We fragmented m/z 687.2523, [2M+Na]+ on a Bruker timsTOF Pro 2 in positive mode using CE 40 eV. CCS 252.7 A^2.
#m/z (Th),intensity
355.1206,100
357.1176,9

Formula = C16H20N4O2S
